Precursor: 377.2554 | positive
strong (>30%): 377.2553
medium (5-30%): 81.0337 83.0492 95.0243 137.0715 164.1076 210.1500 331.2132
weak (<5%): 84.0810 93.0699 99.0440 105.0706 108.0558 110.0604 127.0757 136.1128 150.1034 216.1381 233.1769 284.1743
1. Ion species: [M+H]+
2. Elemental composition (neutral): C20H32N4O3
3. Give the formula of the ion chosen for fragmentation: C20H33N4O3+
4. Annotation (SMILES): CCOCC1(C(=O)N2CCCC(N(C)C(=O)c3ccn(C(C)C)n3)C2)CC1
5. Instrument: Bruker timsTOF Pro 2
6. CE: 20/40/60 eV combined
7. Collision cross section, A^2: 191.8
